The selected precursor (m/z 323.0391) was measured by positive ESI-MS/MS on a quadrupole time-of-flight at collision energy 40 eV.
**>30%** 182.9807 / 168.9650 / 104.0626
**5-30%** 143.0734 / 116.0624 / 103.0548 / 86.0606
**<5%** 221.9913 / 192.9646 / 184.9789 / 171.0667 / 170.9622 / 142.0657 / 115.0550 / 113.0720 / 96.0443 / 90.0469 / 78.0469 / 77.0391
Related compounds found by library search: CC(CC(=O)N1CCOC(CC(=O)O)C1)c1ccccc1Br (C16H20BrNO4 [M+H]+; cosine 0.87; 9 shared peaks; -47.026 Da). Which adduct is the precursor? [M+H]+. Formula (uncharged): C14H15BrN2O2. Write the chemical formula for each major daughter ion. 192.9646 C9H6Br+; 182.9807 C8H8Br+; 168.9650 C7H6Br+; 116.0624 C9H8+; 104.0626 C8H8+; 103.0548 C8H7+; 96.0443 C5H6NO+; 78.0469 C6H6+. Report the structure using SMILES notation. CCc1oncc1NC(=O)CCc1ccccc1Br.
